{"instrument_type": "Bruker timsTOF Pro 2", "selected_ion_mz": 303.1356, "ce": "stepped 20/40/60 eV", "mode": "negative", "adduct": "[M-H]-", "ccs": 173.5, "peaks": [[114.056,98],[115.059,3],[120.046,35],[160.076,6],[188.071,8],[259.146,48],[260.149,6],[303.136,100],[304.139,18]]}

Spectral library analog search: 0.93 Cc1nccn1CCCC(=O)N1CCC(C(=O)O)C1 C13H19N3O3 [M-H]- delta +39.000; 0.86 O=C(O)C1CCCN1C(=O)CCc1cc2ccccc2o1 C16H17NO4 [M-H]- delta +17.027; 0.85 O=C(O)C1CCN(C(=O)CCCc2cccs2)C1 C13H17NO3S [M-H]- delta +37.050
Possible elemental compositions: C16H20N2O4 (+1.9 ppm), C13H24ClF3O2 (+3.9 ppm), C11H21ClN6O2 (+4.7 ppm), C17H21FN2S (+6.3 ppm); 29 CHNOPSFCl formulas within 10 ppm
Deduce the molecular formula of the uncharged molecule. C16H20N2O4
Substructure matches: carboxylic acid; amide; benzene ring
Suggested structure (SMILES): O=C(CCCNC(=O)c1ccccc1)NC(C(=O)O)C1CC1
